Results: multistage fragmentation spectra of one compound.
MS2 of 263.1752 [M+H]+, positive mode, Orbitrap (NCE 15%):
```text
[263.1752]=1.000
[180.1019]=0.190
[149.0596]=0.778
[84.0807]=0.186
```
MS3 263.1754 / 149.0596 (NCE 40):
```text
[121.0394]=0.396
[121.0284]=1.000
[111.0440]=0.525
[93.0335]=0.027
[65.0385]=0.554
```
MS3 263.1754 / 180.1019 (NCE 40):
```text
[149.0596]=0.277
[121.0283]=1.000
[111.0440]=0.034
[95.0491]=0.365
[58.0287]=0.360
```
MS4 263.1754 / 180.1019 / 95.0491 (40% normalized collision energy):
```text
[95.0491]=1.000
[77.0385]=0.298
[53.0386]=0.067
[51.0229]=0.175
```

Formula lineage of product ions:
C15H23N2O2+, minus C6H14N2 gives C9H9O2+
C15H23N2O2+, minus C5H9N gives C10H14NO2+, minus C4H7NO gives C6H7O+
{"formula": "C15H22N2O2", "smiles": "CCOc1ccc(C(=O)N(C)C2CCNCC2)cc1", "name": "4-ethoxy-N-methyl-N-piperidin-4-ylbenzamide"}
